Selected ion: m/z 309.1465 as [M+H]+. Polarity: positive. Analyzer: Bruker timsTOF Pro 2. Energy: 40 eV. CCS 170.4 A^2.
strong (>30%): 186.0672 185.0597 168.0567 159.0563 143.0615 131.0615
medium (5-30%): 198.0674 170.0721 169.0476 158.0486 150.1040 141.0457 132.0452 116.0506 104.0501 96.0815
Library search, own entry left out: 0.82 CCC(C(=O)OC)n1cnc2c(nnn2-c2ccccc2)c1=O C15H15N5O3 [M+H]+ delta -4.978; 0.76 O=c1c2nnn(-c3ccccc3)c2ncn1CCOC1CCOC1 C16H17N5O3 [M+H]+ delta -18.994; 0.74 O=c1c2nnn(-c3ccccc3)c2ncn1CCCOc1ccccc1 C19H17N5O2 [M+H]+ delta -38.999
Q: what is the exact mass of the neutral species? 308.1386
Molecular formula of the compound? C16H16N6O
Fragment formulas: 185.0597 C8H5N6+; 96.0815 C6H10N+
Chemical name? 2,2-dimethyl-4-{7-oxo-3-phenyl-3H,6H,7H-[1,2,3]triazolo[4,5-d]pyrimidin-6-yl}butanenitrile
Canonical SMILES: CC(C)(C#N)CCn1cnc2c(nnn2-c2ccccc2)c1=O
